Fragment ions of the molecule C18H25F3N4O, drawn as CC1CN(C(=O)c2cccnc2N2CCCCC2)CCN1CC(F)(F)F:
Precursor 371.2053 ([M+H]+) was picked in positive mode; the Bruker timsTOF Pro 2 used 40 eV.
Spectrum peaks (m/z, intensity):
-----
133.0765 | 5% C8H9N2+
135.0559 | 2% C7H7N2O+
147.0924 | 2%
161.0714 | 33% C9H9N2O+
171.0925 | 13% C8H12FN2O+
189.1027 | 100% C11H13N2O+
-----
